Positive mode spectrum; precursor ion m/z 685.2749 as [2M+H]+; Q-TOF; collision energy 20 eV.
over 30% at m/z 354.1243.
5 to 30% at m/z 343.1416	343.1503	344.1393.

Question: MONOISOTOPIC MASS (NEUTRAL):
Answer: 342.1328
Question: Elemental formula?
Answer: C17H18N4O4
